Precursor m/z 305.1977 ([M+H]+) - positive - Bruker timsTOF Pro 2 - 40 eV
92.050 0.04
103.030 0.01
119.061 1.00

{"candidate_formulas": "C9H24N10S (-0.6 ppm), C16H24N4O2 (+1.6 ppm), C14H29N2O3P (-3.8 ppm), C11H25ClN8 (+4.4 ppm); 12 CHNOPSFCl formulas within 10 ppm", "formula": "C16H24N4O2", "precursor_ion": "C16H25N4O2+", "fragments": "119.061 C7H7N2+, 92.050 C6H6N+", "smiles": "O=C(CC1(O)CCCN(Cc2cc(C#N)n(C)c2)C1)N(C)C"}
